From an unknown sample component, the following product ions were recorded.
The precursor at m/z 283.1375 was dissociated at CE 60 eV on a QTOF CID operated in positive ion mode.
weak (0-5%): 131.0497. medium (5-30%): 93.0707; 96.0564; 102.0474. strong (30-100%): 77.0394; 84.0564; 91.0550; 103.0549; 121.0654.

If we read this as [M+H]+, the neutral should be 283.1375 - 1.0073 = 282.1302 Da.
Taking C13H16F2N4O from the 21 candidates at 10 ppm (+3.6 ppm error, RDBE 7).
Peak-by-peak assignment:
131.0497 C9H7O+, loss of C4H10F2N4
121.0654 C8H9O+, loss of C5H8F2N4
84.0564 C3H6N3+, loss of C10H11F2NO
Portions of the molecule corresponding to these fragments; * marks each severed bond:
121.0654 *Oc1cccc(C(*)C)c1
84.0564 *c1ncnn1C
Taken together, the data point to CC(NCc1ncnn1C)c1cccc(OC(F)F)c1 (C13H16F2N4O).
